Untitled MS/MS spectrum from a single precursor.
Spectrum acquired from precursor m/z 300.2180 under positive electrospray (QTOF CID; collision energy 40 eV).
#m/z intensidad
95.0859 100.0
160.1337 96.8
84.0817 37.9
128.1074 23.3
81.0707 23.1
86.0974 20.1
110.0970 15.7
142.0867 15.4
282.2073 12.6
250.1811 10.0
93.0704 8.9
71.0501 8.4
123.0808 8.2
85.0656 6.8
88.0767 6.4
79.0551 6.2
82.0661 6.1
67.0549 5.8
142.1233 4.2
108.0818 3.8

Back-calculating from [M+H]+, 300.2180 - 1.0073 yields a neutral mass of 299.2107 Da.
Of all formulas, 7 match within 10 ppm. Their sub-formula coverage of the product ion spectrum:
C17H25N5 -0.9 ppm, 30%
C16H29NO4 +3.6 ppm, 68%
C14H26FN5O -4.7 ppm, 38%
C16H30ClN3 -7.0 ppm, 30%
C17H30FNS +8.1 ppm, 30%
Looks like C16H29NO4 is the answer: fragments fit, +3.6 ppm, RDBE 3.
Fragment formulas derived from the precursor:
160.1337 C8H18NO2+, loss of C8H12O2
128.1074 C7H14NO+, loss of C9H16O3
95.0859 C7H11+, loss of C9H19NO4
84.0817 C5H10N+, loss of C11H20O4
81.0707 C6H9+, loss of C10H21NO4
We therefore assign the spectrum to COCC1CN(C(=O)CC2(O)CCCCC2)CC(C)(C)O1, a compound of formula C16H29NO4.
Why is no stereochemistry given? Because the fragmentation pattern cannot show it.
